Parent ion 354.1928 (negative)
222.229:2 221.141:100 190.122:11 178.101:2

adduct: [M-H]-
formula: C19H25N5O2
groups: amide, methoxy, pyrrolidine
smiles: COCc1n[nH]c(C2CN(C(=O)c3cc[nH]c3C3CC3)CC2C2CC2)n1
instrument: Bruker timsTOF Pro 2
collision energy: 40 eV
ccs: 198.1
